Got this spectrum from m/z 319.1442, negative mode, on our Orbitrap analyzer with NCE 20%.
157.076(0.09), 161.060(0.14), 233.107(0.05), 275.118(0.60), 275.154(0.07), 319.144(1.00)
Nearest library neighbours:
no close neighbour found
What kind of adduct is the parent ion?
[M-H]-
Determine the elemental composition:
C20H20N2O2
Which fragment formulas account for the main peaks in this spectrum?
275.154 C19H19N2-, 275.118 C18H15N2O-, 233.107 C16H13N2-, 157.076 C10H9N2-
Give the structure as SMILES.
Cc1ccc(C2Nc3ccccc3NC3=C2C(=O)OC(C)C3)cc1
